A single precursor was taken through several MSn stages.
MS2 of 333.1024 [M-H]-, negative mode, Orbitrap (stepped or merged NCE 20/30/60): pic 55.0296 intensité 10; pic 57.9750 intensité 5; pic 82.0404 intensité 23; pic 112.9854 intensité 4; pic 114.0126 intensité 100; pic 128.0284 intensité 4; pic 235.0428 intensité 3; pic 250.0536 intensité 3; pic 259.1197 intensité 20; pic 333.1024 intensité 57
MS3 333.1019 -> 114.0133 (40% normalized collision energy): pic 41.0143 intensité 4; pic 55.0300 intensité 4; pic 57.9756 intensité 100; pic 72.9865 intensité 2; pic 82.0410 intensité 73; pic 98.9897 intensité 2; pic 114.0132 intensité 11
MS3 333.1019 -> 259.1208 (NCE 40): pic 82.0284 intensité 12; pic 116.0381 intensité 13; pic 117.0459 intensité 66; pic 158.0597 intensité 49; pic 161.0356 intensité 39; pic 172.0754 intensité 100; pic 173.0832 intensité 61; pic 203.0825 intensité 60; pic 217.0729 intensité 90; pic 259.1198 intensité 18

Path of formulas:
C15H17N4O3S- -(C12H13NO3)-> C3H4N3S-
{"formula": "C15H18N4O3S", "smiles": "CC(C)OC(=O)c1cccc(NC(=O)CSc2nncn2C)c1"}
